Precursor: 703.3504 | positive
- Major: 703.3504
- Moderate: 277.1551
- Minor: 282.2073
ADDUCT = [M+Na]+
FORMULA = C32H56O15
PRECURSOR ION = C32H56NaO15+
SMILES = CCC(C)C(OC(C)=O)C(=O)OC(C(=O)OC(C(=O)OC(C(=O)OCC(O)C(O)C(O)C(O)CO)C(C)CC)C(C)CC)C(C)CC
INSTRUMENT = Orbitrap ID-X
COLLISION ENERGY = NCE 20%
